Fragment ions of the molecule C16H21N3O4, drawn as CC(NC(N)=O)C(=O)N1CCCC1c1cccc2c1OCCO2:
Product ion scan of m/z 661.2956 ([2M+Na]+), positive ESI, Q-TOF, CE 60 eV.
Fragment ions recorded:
# +++ (>30%)
342.1435
# ++ (5-30%)
299.1373
# + (<5%)
325.1161
CCS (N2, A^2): 249.2
